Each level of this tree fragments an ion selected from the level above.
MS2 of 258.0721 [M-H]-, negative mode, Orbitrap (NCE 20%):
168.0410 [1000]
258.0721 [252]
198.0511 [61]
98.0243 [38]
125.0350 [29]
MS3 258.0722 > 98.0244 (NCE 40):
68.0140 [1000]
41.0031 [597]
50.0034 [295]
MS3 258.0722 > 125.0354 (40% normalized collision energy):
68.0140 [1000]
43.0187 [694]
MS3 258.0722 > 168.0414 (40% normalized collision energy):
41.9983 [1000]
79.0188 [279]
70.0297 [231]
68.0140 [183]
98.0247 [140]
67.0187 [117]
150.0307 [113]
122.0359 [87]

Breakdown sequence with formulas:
C9H12N3O6- -(C4H7NO4)-> C5H5N2O2-
C9H12N3O6- -(C3H6O3)-> C6H6N3O3-
Q: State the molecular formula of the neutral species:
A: C9H13N3O6
Q: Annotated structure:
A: NC(=O)c1n[nH]c(C2OC(CO)C(O)C2O)c1O
Q: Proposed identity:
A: Pyrazofurin
